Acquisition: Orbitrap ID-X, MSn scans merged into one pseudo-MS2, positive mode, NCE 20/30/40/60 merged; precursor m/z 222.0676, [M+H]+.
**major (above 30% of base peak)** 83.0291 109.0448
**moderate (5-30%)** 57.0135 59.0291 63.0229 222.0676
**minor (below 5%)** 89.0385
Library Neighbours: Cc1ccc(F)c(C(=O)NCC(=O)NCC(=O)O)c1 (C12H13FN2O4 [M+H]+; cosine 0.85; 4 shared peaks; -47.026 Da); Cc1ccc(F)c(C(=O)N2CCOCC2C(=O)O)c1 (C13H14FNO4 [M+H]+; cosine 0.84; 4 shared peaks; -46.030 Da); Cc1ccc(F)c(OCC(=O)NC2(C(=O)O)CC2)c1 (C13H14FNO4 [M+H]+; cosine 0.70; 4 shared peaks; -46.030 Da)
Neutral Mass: 221.0601
Candidate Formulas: C11H12NO2P (-1.1 ppm), C10H8FN3O2 (+1.2 ppm), C5H11F4N3S (-3.0 ppm), C7H9F2N3O3 (-4.0 ppm), C7H12ClF4N (+4.0 ppm); 6 CHNOPSFCl formulas within 5 ppm
Formula: C10H8FN3O2
Precursor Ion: C10H9FN3O2+
Diagnostic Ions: 109.0448 = fluorobenzyl
Name: 1-(3-fluorobenzyl)-1H-1,2,3-triazole-4-carboxylic acid
Smiles: c1c(C(=O)O)nnn1Cc1cccc(F)c1
